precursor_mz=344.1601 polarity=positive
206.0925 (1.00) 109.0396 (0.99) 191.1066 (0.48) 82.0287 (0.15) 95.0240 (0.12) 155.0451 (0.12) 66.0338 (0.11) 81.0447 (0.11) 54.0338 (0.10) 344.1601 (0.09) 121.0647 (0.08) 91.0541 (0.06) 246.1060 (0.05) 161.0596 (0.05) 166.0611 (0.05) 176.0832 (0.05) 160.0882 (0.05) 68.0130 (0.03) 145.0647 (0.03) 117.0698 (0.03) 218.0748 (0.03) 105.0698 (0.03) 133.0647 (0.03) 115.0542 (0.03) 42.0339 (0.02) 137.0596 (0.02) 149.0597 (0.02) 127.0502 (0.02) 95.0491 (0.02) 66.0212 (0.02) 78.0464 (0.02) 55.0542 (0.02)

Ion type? [M+H]+
If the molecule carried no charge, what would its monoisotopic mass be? 343.1532
Predicted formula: C18H21N3O4
Determine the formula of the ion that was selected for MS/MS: C18H22N3O4+
Top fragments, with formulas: 206.0925 C10H12N3O2+, 191.1066 C12H15O2+, 109.0396 C5H5N2O+, 95.0240 C4H3N2O+, 82.0287 C4H4NO+, 81.0447 C4H5N2+, 66.0338 C4H4N+, 54.0338 C3H4N+
Any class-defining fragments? 91.0541 = benzyl/tropylium
Functional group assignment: amide; methoxy; benzene ring; pyrrolidine; pyrimidine
Please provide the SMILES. COc1ccc(OC)c(C2CCCN2C(=O)c2ccnc(OC)n2)c1
MS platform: Orbitrap ID-X, MSn scans merged into one pseudo-MS2
Which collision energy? NCE 15/20/30/40/60 merged
